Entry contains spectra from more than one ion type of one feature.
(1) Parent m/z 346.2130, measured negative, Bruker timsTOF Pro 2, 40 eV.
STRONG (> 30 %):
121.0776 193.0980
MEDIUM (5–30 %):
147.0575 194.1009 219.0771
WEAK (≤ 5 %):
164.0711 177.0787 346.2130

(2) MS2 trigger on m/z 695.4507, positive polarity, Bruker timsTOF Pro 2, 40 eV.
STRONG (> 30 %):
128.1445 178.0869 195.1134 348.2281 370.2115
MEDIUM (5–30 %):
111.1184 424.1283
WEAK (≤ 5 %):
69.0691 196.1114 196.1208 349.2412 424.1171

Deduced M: 347.2203 from 346.2130 as [M-H]-, 347.2217 from 695.4507 as [2M+H]+.
- Candidate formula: C19H29N3O3
- Assign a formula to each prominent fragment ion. from the [2M+H]+ precursor, 348.2281 C19H30N3O3+, 195.1134 C10H15N2O2+, 178.0869 C10H12NO2+, 128.1445 C8H18N+, 111.1184 C8H15+
- Canonical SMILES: COCC(=O)Nc1cccc(CNC(=O)NCC2CCC(C)CC2)c1
